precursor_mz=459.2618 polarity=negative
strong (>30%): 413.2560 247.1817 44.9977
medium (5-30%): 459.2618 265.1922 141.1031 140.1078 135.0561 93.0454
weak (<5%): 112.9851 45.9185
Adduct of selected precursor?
[M+HCOO]-
Exact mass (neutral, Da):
414.2631
Possible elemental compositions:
C16H34N10OS (-0.4 ppm), C23H34N4O3 (+1.2 ppm), C20H41ClF2N2S (-2.7 ppm), C14H39N8O2PS (-4.4 ppm), C15H39ClN8OS (-4.9 ppm); 30 CHNOPSFCl formulas within 5 ppm
Elemental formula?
C23H34N4O3
Formula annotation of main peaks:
413.2560 C23H33N4O3-, 265.1922 C15H25N2O2-, 247.1817 C15H23N2O-, 141.1031 C7H13N2O-, 140.1078 C8H14NO-, 135.0561 C7H7N2O-, 93.0454 C5H5N2-
Structure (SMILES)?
C1CCCCC1CC(=O)NC1CCC(C(=O)NCc2ccc(NC(C)=O)nc2)CC1
Which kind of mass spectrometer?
Orbitrap ID-X
Collision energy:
stepped or merged NCE 15/20/60
